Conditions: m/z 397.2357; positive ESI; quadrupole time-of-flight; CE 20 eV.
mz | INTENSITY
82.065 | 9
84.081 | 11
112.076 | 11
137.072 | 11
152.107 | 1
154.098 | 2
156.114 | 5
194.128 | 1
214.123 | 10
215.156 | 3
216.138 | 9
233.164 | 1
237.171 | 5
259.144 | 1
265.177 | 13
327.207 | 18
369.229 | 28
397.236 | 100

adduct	[M+H]+
neutral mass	396.2274
formula	C21H28N6O2
precursor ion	C21H29N6O2+
diagnostic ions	84.081 = tetrahydropyridinium (piperidine type)
smiles	O=C(NC1CCN(C(=O)CCc2ccccc2)CC1)C1CCc2nnnn2CC1
name	N-[1-(3-phenylpropanoyl)piperidin-4-yl]-5H,6H,7H,8H,9H-[1,2,3,4]tetrazolo[1,5-a]azepine-7-carboxamide
